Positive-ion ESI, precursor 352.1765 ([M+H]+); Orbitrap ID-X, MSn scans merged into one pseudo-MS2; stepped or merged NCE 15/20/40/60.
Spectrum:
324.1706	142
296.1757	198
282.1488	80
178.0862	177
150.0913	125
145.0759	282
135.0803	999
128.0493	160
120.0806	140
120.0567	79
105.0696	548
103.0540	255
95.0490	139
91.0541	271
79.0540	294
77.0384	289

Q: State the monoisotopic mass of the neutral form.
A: 351.1695
Q: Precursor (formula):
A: C19H22N5O2+
Q: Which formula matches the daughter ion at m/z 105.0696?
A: C8H9+
Q: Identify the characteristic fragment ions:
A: 91.0541 = benzyl/tropylium; 77.0384 = phenyl
Q: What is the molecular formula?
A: C19H21N5O2
Q: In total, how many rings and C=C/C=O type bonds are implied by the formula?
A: 12
Q: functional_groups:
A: amide, methoxy, benzene ring
Q: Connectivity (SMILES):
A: C(Cc1ccccc1)(C(=O)NCCc1ccc(OC)cc1)n1cnnn1
